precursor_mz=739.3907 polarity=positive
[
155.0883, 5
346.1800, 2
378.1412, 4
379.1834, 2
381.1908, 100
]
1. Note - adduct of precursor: [2M+Na]+
2. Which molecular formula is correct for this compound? C19H26N4O3
3. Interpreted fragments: 381.1908 C19H26N4NaO3+
4. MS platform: Bruker timsTOF Pro 2
5. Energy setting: 60 eV
6. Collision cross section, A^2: 271.5
